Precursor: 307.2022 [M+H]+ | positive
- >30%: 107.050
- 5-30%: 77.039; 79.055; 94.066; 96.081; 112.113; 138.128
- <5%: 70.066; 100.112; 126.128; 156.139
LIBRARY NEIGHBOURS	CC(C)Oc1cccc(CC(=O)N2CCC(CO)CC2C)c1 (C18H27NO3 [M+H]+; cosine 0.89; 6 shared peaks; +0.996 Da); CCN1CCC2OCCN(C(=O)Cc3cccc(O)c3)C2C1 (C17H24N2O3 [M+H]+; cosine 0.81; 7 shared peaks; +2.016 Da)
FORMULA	C17H26N2O3
DIAGNOSTIC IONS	77.039 = phenyl
RDBE	6
GROUPS	amide, phenol, alcohol, tertiary amine, benzene ring, piperidine
NAME	N-[2-hydroxy-3-(4-methylpiperidin-1-yl)propyl]-2-(3-hydroxyphenyl)acetamide
SMILES	CC1CCN(CC(O)CNC(=O)Cc2cccc(O)c2)CC1
INSTRUMENT	Bruker timsTOF Pro 2
COLLISION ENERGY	60 eV
CCS	174.4
